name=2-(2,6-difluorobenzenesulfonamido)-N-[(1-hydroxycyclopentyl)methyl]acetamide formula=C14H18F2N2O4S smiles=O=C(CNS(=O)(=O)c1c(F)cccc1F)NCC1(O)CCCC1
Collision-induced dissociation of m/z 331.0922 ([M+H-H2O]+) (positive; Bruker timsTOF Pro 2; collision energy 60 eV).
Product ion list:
M/Z	Relative intensity
63.023	2
77.039	12
79.054	46
81.070	55
98.097	9
101.020	18
113.020	100
129.015	73
141.026	24
160.987	3
176.982	43
CCS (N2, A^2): 172.6
